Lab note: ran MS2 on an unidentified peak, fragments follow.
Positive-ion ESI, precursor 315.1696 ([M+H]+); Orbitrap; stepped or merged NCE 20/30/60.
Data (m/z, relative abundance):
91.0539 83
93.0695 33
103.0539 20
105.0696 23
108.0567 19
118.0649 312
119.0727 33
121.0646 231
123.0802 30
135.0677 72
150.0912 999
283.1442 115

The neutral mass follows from [M+H]+ as 315.1696 - 1.0073 = 314.1623 Da.
The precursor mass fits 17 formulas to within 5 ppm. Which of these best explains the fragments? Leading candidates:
C13H23ClN6O +0.4 ppm, 94%
C12H23N6O2P +1.0 ppm, 94%
C18H22N2O3 -2.3 ppm, 100%
C11H22N8OS -4.5 ppm, 100%
Tied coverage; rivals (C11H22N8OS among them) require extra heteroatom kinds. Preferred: C18H22N2O3, -2.3 ppm, RDBE 9.
Annotated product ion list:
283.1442 C17H19N2O2+, loss of methanol (CH4O)
150.0912 C9H12NO+, loss of C9H11NO2
121.0646 C8H9O+, loss of C10H14N2O2
118.0649 C8H8N+, loss of C10H15NO3
91.0539 C7H7+, loss of C11H16N2O3; benzyl/tropylium
Likely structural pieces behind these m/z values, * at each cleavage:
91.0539 *c1cccc(C)c1
Confirmed: COc1ccccc1C(CNC(=O)Nc1cccc(C)c1)OC (C18H22N2O3).
